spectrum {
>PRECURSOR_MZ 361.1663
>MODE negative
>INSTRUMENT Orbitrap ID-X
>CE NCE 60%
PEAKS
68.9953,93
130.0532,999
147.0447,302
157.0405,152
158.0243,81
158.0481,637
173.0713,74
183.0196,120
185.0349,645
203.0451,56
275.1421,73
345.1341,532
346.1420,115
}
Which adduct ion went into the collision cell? [M-H]-. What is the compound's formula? C21H22N4O2. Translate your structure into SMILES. COc1cc(-c2cn[nH]c2)ccc1C(=O)Nc1ccc2c(c1)CCNCC2. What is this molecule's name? Melk-ti.
